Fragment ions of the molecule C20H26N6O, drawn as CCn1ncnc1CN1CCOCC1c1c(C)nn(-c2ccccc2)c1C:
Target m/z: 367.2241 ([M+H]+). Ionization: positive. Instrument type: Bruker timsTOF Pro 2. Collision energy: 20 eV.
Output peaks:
m/z;Intensity;ion
98.0605;0.05;C5H8NO+
98.0717;0.02;C4H8N3+
153.1140;0.17;C7H13N4+
173.1079;0.03;C11H13N2+
185.1077;0.04;C12H13N2+
195.1246;0.43;C9H15N4O+
199.1235;0.08;C13H15N2+
215.1181;0.06;C13H15N2O+
256.1446;0.03;C15H18N3O+
257.1527;0.68;C13H17N6+
270.1608;0.52;C16H20N3O+
367.2246;1.00;C20H27N6O+
CCS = 181.9
